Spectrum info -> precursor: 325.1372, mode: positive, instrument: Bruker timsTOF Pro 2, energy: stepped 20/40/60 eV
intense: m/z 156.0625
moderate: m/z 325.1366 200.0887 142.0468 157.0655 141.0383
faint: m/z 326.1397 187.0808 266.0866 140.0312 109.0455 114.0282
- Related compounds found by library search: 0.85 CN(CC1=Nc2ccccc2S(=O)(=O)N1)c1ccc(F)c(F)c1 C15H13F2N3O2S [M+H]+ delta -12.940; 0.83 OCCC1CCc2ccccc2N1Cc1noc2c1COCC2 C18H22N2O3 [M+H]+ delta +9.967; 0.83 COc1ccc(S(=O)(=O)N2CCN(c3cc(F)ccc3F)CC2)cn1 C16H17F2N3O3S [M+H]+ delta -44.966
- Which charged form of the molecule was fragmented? [M+H]+
- Chemical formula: C16H18F2N2O3
- Can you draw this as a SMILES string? O1CCc2onc(CN(CCCO)c3ccc(F)c(F)c3)c2C1
